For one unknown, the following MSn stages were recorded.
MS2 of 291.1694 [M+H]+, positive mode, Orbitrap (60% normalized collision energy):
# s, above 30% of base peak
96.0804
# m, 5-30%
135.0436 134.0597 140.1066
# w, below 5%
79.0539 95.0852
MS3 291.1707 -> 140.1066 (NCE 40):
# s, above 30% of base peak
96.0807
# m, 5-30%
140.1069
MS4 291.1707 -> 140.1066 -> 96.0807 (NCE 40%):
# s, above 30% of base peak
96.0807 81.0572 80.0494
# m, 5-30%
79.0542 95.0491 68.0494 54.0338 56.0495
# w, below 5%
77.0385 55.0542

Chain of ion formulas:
C16H23N2O3+ -(C8H9NO2)-> C8H14NO+ -(C2H4O)-> C6H10N+
- Molecular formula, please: C16H22N2O3
- Suggested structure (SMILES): O=C(CCC1CCCNC1)NCc1ccccc1C(=O)O
